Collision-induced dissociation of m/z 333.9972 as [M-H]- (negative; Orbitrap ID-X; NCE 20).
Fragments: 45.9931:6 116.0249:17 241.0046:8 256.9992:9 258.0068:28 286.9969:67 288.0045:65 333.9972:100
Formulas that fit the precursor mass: C13H9N3O4S2 (+3.1 ppm), C10H14Cl2F2NO3P (-3.5 ppm), C12H6ClN5O5 (-3.8 ppm), C12H11ClFNO5S (+4.3 ppm); 44 CHNOPSFCl formulas within 5 ppm. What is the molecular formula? C12H6ClN5O5. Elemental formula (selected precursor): C12H5ClN5O5-. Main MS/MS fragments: 288.0045 C12H5ClN4O3-; 286.9969 C12H4ClN4O3-; 258.0068 C12H5ClN3O2-; 256.9992 C12H4ClN3O2-; 241.0046 C12H4ClN3O-; 116.0249 C6H2N3-; 45.9931 NO2-. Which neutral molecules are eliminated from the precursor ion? NO2 (a nitro radical) to 288.0045. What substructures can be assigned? aniline nitrogen; nitro; benzene ring; aryl chloride. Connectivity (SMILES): n1onc2c([N+](=O)[O-])c(Nc3ccc(Cl)c([N+](=O)[O-])c3)ccc12. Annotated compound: HIF-2alpha-IN-3.
